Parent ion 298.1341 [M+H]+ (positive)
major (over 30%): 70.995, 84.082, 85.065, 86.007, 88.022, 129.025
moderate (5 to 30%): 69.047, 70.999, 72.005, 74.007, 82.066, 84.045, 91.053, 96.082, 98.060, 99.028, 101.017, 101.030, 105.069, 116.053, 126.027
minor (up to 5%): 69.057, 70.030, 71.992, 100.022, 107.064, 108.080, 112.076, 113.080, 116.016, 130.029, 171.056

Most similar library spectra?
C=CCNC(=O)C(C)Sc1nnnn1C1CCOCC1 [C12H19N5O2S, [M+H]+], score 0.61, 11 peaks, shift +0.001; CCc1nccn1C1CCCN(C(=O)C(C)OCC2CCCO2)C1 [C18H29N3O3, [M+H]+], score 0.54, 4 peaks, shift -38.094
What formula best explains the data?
C12H19N5O2S
Top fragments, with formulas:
129.025 C3H5N4S+, 88.022 C3H6NS+, 85.065 C5H9O+, 84.082 C5H10N+, 70.995 C3H3S+
What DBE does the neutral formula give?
6
Write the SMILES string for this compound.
n1nnc(SC(C)C(=O)NC2CC2)n1C1CCOCC1
Instrument:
Bruker timsTOF Pro 2
CE:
60 eV
